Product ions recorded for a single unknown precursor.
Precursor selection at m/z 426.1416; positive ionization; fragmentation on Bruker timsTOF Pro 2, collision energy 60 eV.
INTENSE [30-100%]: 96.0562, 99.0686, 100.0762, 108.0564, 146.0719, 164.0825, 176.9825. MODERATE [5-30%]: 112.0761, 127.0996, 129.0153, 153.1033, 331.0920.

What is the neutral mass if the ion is [M+H]+? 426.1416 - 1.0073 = 425.1343 Da.
Even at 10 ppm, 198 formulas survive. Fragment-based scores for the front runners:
C21H23N5OS2 -0.2 ppm, 100%
C17H20FN5O7 -0.8 ppm, 100%
C20H19N5O6 +1.9 ppm, 100%
C18H21F2N5O3S +2.4 ppm, 100%
Candidates C18H21F2N5O3S and C20H19N5O6 share identical fragment coverage; final call C18H21F2N5O3S (+2.4 ppm, RDBE 10).
Explaining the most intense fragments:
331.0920 C14H17F2N2O3S+, loss of C4H5N3
176.9825 C6H3F2O2S+, loss of C12H19N5O
112.0761 C6H10NO+, loss of C12H12F2N4O2S
100.0762 C5H10NO+, loss of C13H12F2N4O2S
Observed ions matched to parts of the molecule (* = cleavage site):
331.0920 *CCCC(=O)N1CCN(S(=O)(=O)c2ccc(F)cc2F)CC1
176.9825 *S(=O)(=O)c1ccc(F)cc1F
Pretty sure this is C(CCC(=O)N1CCN(S(=O)(=O)c2ccc(F)cc2F)CC1)Nc1ncccn1 - formula checks out as C18H21F2N5O3S.
